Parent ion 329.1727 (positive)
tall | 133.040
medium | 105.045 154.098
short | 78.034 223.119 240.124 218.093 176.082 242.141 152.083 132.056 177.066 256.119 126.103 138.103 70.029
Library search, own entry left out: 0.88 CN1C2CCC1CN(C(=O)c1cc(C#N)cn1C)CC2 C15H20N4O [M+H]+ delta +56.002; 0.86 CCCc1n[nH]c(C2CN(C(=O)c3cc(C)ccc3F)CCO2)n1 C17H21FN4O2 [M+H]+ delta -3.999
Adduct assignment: [M+H]+
Exact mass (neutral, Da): 328.1648
Which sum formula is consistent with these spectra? C16H20N6O2
Inferred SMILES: CCCc1n[nH]c(C2CN(C(=O)c3cc(C#N)cn3C)CCO2)n1
Instrument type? Bruker timsTOF Pro 2
Energy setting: 40 eV
Collision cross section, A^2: 182.5
